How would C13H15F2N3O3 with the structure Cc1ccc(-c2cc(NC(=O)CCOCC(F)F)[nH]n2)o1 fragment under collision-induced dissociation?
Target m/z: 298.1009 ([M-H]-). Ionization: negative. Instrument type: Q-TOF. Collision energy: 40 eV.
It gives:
peak 120.057 / 0.19,
peak 132.057 / 0.15,
peak 134.071 / 0.06,
peak 146.036 / 0.29,
peak 160.050 / 0.06,
peak 162.067 / 1.00,
peak 174.067 / 0.34,
peak 188.047 / 0.48,
peak 216.077 / 0.07
